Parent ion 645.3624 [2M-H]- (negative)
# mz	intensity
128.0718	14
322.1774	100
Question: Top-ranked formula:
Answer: C16H25N3O4
Question: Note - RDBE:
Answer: 6
Question: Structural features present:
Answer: carboxylic acid, amide, piperidine
Question: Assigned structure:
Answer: CC(C)(C)c1noc(CCCC(=O)N2CCC(C(=O)O)CC2)n1
Question: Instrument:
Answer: Bruker timsTOF Pro 2
Question: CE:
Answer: 20/40/60 eV combined
Question: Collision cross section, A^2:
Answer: 270.7
